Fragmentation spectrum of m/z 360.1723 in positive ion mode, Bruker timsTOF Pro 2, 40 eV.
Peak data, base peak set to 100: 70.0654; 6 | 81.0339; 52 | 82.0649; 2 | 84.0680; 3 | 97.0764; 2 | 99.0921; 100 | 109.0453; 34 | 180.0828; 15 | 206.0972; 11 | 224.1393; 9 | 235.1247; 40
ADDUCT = [M+H]+
NEUTRAL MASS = 359.1645
PRECURSOR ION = C19H23FN3O3+
FRAGMENTS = 235.1247 C13H16FN2O+; 99.0921 C5H11N2+; 81.0339 C5H5O+
DIAGNOSTIC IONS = 109.0453 = fluorobenzyl
FORMULA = C19H22FN3O3
RDBE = 10
GROUPS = amide; tertiary amine; benzene ring; piperazine; furan; aryl fluoride
SMILES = O=C(CN1CCN(C(=O)Cc2ccccc2F)CC1)NCc1ccco1
NAME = 2-{4-[2-(2-fluorophenyl)acetyl]piperazin-1-yl}-N-[(furan-2-yl)methyl]acetamide
